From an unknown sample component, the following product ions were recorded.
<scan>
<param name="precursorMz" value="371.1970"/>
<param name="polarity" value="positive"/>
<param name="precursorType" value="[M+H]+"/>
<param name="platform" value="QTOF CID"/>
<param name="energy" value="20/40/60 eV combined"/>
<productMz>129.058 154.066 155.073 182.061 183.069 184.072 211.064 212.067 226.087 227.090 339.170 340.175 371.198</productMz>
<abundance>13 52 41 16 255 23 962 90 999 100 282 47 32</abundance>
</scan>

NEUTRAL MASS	370.1893
FRAGMENTS	339.170 C20H23N2O3+, 226.087 C14H12NO2+, 211.064 C13H9NO2+
FORMULA	C21H26N2O4
GROUPS	amide, methoxy, aniline nitrogen, benzene ring
SMILES	COc1ccccc1Nc1ccccc1C(=O)NCC1(OC)CCOCC1
